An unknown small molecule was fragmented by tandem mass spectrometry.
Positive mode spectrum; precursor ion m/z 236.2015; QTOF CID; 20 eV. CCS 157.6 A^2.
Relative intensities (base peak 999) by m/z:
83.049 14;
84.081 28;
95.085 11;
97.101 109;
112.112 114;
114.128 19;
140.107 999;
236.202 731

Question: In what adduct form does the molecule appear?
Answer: [M+H-H2O]+
Question: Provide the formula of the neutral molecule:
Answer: C15H27NO2
Question: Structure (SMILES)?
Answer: C1C(C)CC(CC)N1C(=O)CC1(O)CCCCC1
